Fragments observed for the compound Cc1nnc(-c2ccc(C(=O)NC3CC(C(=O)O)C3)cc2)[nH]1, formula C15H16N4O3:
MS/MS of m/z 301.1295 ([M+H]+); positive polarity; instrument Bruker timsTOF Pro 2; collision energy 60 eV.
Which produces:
peak_mz | Relative | annotation
--- | --- | ---
159.0793 | 100 | C11H11O+
158.0717 | 68 | C9H8N3+
90.0341 | 42 | C6H4N+
118.0526 | 32 | 
117.0450 | 30 | 
104.0497 | 17 | C7H6N+
77.0388 | 15 | C6H5+
103.0547 | 11 | 
131.0607 | 11 | 
186.0664 | 11 | C10H8N3O+
119.0599 | 10 | 
130.0652 | 9 | C9H8N+
92.0501 | 4 | C6H6N+
91.0540 | 3 | 
116.0499 | 2 | C8H6N+
142.0516 | 2 | C6H8NO3+
CCS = 179.7
